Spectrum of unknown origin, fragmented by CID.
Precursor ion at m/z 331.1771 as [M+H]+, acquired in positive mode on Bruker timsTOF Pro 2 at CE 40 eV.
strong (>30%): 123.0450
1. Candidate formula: C17H22N4O3
2. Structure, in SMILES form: c1oc(C)c(C(=O)N2CCC(c3cc(O)nc(N(C)C)n3)C2)c1C
